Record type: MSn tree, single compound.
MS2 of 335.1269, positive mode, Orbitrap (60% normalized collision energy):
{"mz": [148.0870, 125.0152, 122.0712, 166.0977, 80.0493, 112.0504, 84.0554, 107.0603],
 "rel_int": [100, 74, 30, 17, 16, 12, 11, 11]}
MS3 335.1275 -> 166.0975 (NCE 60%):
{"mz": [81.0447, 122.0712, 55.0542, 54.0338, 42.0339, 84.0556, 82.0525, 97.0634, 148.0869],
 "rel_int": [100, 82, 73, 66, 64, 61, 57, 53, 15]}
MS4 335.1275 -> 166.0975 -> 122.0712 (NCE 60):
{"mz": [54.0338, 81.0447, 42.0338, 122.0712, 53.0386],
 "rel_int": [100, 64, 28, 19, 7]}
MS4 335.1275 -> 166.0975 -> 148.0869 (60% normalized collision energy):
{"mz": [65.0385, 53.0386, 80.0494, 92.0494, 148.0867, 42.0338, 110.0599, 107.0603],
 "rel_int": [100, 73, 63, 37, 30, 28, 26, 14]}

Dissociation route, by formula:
C16H20ClN4O2+ -(C8H8ClNO)-> C8H12N3O+ -(C2H4O)-> C6H8N3+
C16H20ClN4O2+ -(C8H8ClNO)-> C8H12N3O+ -(H2O)-> C8H10N3+
ADDUCT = [M+H]+
FORMULA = C16H19ClN4O2
SMILES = O1C(CNC(=O)Cc2ccccc2Cl)CCC1c1n[nH]c(C)n1
